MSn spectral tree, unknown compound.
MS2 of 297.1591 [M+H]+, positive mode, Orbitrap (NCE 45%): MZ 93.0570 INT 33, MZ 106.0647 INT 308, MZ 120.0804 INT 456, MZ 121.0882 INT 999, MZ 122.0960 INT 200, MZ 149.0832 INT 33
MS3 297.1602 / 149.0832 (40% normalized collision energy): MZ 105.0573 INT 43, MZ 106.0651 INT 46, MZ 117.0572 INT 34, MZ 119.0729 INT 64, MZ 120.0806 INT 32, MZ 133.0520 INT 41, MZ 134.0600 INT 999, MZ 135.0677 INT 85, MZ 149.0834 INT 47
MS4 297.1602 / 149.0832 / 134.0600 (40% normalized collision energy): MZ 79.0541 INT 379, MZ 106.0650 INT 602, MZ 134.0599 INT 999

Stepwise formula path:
C18H21N2O2+, minus C9H10NO gives C9H11NO+, minus CH3 gives C8H8NO+
- Assigned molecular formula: C18H20N2O2
- Give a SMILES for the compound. COc1ccc2c(c1)CCN2C(=O)C(C)(C)c1cccnc1
